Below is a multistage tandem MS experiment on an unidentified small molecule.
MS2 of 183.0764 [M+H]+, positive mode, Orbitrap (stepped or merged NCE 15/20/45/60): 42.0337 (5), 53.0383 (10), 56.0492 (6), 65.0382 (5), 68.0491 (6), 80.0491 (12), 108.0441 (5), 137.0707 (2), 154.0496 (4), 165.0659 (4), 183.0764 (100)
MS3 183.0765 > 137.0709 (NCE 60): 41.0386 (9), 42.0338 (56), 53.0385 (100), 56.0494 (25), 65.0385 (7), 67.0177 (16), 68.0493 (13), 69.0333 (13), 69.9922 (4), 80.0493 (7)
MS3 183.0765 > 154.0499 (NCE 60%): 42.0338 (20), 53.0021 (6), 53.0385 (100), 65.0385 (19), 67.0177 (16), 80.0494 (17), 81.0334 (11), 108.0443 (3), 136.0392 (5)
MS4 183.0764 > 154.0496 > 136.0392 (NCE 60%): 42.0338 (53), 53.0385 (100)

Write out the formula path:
C8H11N2O3+ -(CH2O2)-> C7H9N2O+
C8H11N2O3+ -(CH3N)-> C7H8NO3+ -(H2O)-> C7H6NO2+
- From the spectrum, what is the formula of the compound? C8H10N2O3
- Canonical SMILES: Cc1nn(C)c(=O)c(C(=O)O)c1C
